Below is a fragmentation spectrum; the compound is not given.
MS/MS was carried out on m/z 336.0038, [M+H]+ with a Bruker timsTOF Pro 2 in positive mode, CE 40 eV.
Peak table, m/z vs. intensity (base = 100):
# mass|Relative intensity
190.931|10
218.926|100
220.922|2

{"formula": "C12H12BrF2NO3", "groups": "amide; alcohol; benzene ring; piperidine; aryl fluoride; aryl bromide", "smiles": "O=C(c1cc(F)cc(Br)c1F)N1CC(O)CC(O)C1"}
